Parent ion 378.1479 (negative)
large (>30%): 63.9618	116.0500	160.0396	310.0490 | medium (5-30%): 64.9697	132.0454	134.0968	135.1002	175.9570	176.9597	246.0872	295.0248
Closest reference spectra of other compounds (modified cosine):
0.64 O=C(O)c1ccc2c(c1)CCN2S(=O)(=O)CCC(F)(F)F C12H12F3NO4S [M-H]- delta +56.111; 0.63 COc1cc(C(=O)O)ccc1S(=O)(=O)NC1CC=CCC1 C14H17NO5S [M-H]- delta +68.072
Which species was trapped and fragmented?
[M-H]-
Which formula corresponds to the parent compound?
C18H25N3O4S
Loss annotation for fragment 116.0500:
C10H18N2O4S
IHD?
8
functional_groups:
amide; sulfone; tertiary amine; benzene ring; piperazine
Assigned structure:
O=C(NCC(=O)N1CCN(C2CCS(=O)(=O)CC2)CC1)c1ccccc1
Which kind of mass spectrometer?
Orbitrap ID-X
Energy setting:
60% (normalized)
